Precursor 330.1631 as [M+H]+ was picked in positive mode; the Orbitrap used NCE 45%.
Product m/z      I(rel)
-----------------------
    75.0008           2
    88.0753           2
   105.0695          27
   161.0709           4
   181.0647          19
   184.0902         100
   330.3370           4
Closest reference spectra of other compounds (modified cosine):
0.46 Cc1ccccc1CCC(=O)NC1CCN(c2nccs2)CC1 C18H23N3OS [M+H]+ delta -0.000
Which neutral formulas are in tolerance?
C10H27N5O3S2 (+0.9 ppm), C18H23N3OS (-1.1 ppm), C14H26ClF2NO3 (-3.4 ppm), C20H24ClNO (+3.6 ppm), C19H24NO2P (+4.1 ppm); 18 CHNOPSFCl formulas within 5 ppm
What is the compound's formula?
C18H23N3OS
Top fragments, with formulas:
184.0902 C8H14N3S+; 105.0695 C8H9+
Groups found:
amide; benzene ring
Propose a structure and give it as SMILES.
CC(CC(=O)Nc1nnc(C2CCCCC2)s1)c1ccccc1
